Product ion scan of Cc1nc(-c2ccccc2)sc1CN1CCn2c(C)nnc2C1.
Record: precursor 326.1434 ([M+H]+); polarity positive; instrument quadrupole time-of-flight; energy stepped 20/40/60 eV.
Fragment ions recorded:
85.011 15
104.050 4
110.072 13
111.079 14
122.072 4
137.083 8
151.098 15
176.054 4
188.054 60
190.053 5
326.144 100
